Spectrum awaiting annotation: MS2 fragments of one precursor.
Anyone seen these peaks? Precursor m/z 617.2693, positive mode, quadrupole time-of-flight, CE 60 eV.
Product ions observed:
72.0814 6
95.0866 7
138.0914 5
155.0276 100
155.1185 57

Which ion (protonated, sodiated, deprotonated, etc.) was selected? [2M+H]+
Which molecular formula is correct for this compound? C14H20N4O2S
State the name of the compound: 1-[(1-cyclopropyl-5-oxopyrrolidin-3-yl)methyl]-3-(4,5-dimethyl-1,3-thiazol-2-yl)urea
Structure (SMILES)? Cc1nc(NC(=O)NCC2CC(=O)N(C3CC3)C2)sc1C
